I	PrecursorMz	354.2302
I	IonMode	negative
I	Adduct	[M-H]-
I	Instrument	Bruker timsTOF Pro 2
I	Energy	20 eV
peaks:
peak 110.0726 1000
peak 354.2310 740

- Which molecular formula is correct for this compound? C20H29N5O
- Write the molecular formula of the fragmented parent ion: C20H28N5O-
- Assign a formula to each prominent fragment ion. 110.0726 C5H8N3-
- Structure, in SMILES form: CC(C)c1nncn1CCNC(=O)C1CCCCN1Cc1ccccc1
